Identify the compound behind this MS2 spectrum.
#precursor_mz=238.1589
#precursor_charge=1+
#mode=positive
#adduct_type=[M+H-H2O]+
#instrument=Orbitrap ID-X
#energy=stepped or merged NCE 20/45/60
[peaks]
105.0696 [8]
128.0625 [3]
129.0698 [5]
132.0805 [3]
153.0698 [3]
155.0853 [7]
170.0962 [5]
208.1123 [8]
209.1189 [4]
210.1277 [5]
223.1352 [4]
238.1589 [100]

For [M+H-H2O]+ the neutral molecule weighs 238.1589 + 17.0033 = 255.1622.
With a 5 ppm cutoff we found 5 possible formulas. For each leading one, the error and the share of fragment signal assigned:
C17H21NO -0.5 ppm, 100%
C7H19F2N7O +1.1 ppm, 94%
C14H22FNO2 -5.0 ppm, 44%
In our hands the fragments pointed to C17H21NO: -0.5 ppm, RDBE 8.
Interpreting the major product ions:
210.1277 C15H16N+, loss of ethylene (C2H4)
208.1123 C15H14N+, loss of C2H6
170.0962 C12H12N+, loss of C5H8
155.0853 C12H11+, loss of C5H9N
105.0696 C8H9+, loss of C9H11N
So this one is UNII-3I7Q54OZV9, C17H21NO, with SMILES Cc1cccc(C#CC2(O)CCCC3NCCC32)c1.
